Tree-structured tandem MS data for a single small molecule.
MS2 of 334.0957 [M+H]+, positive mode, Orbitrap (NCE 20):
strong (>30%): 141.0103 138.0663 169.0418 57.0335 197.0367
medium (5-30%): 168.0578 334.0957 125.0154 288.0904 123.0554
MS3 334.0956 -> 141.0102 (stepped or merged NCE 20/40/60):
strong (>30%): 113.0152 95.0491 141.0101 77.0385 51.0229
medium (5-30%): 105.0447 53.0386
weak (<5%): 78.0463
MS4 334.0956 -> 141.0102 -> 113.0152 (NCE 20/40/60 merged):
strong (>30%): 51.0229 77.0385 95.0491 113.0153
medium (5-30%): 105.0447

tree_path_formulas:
C16H17ClN3O3+ -(C9H11N3O2)-> C7H6ClO+ -(CO)-> C6H6Cl+
FORMULA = C16H16ClN3O3
SMILES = CCC(NC(=O)c1ccnc(C)n1)(C(=O)O)c1ccc(Cl)cc1
